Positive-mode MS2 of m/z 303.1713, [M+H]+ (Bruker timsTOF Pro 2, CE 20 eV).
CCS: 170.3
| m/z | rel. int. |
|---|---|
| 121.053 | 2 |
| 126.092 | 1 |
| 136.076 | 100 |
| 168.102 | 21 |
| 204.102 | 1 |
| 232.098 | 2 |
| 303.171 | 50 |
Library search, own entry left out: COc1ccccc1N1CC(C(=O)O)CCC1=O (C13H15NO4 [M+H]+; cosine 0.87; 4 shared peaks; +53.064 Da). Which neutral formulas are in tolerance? C17H22N2O3 (+3.2 ppm), C14H26ClF3O (+5.3 ppm), C12H20F2N6O (-8.7 ppm), C14H23F5O (-9.5 ppm); 22 CHNOPSFCl formulas within 10 ppm. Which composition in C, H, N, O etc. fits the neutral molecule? C17H22N2O3. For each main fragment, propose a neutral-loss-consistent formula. 168.102 C9H14NO2+; 136.076 C8H10NO+. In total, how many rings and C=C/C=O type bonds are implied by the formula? 8. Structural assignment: COc1ccccc1N1CC(C(=O)N(C)C2CC2)CCC1=O.
